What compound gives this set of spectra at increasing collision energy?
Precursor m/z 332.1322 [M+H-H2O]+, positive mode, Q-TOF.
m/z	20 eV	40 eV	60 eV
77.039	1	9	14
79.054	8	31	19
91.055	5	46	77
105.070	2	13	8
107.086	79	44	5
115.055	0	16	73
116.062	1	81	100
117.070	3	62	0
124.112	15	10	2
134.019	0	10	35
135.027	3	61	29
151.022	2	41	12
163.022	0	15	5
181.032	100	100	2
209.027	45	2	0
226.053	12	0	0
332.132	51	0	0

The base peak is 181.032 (C9H9O2S+) when the collision energy is low and 116.062 (C9H8+) when it is high.
fragments	226.053 C10H12NO3S+, 209.027 C10H9O3S+, 181.032 C9H9O2S+, 163.022 C9H7OS+, 151.022 C8H7OS+, 135.027 C8H7S+, 134.019 C8H6S+, 124.112 C8H14N+
formula	C18H23NO4S
smiles	c12ccccc1C(C(=O)NCC1(C3(O)CCC3)CC1)CCS2(=O)=O
